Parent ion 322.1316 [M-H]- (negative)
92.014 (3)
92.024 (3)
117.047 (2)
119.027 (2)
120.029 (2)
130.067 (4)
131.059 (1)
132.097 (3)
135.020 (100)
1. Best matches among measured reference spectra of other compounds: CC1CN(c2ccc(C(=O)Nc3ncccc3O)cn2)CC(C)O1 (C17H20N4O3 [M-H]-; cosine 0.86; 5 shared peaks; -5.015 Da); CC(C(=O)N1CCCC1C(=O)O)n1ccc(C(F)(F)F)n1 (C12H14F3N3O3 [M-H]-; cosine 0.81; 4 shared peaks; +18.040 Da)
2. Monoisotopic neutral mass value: 323.1382
3. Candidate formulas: C17H17N5O2 (+2.0 ppm), C15H22N3O3P (-3.1 ppm), C15H16F3N5 (+9.6 ppm); 35 CHNOPSFCl formulas within 10 ppm
4. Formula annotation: C17H17N5O2
5. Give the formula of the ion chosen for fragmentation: C17H16N5O2-
6. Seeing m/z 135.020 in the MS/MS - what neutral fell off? C11H13N3
7. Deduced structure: Cc1ccc(-n2nc(C)c(C(=O)Nc3ncccc3O)n2)c(C)c1
8. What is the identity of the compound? 2-(2,4-dimethylphenyl)-N-(3-hydroxypyridin-2-yl)-5-methyl-2H-1,2,3-triazole-4-carboxamide
9. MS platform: Bruker timsTOF Pro 2
10. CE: 60 eV
11. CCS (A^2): 184.8
